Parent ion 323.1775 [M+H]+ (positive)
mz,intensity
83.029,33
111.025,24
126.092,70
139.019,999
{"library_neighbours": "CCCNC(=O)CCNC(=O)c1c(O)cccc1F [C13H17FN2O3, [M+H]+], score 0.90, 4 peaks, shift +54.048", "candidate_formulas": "C12H27ClN6S (-1.3 ppm), C17H23FN2O3 (+3.0 ppm), C17H26N2O2S (-4.0 ppm), C20H22N2O2 (+6.5 ppm), C22H23FO (-9.5 ppm); 30 CHNOPSFCl formulas within 10 ppm", "formula": "C17H23FN2O3", "rdbe": "7", "smiles": "CC(C)NC(=O)C1CCCC(NC(=O)c2ccc(O)cc2F)C1", "instrument": "Bruker timsTOF Pro 2", "collision_energy": "40 eV", "ccs": "177.4"}
